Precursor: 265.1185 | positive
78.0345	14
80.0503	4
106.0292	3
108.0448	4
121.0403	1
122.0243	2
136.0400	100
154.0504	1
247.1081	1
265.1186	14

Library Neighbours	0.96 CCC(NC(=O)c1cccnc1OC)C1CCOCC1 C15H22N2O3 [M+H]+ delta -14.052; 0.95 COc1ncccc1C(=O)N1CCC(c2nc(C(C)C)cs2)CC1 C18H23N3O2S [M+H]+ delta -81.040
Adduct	[M+H]+
Formula	C13H16N2O4
Fragments	136.0400 C7H6NO2+; 108.0448 C6H6NO+; 80.0503 C5H6N+; 78.0345 C5H4N+
Groups	carboxylic acid, amide, methoxy, pyridine
Smiles	COc1ncccc1C(=O)NC1CCC(C(=O)O)C1
Instrument	Bruker timsTOF Pro 2
Collision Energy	stepped 20/40/60 eV
Ccs	155.9
